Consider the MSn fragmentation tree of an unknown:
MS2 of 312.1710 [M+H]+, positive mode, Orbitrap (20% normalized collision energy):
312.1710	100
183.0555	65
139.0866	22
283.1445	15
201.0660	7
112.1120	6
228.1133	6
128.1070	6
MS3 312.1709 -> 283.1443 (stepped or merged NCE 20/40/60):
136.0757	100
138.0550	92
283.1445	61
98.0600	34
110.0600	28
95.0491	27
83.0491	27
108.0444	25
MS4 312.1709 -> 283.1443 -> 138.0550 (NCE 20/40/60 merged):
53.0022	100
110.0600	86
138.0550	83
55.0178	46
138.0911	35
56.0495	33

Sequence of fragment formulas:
C18H22N3O2+ -(CH3N)-> C17H19N2O2+ -(C10H11N)-> C7H8NO2+
{"formula": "C18H21N3O2", "smiles": "CCN(CC1CCCO1)C(=O)c1cnc(-c2ccccc2)nc1"}
